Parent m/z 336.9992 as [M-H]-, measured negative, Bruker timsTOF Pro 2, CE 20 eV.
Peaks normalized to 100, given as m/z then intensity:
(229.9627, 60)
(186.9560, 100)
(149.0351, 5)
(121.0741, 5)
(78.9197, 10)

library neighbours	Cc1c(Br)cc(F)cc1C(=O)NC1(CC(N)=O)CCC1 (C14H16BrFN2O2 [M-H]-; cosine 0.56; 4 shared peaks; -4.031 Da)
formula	C14H12BrFN2O2
smiles	O=C(Cc1cc(F)ccc1Br)NCc1ccc(O)nc1
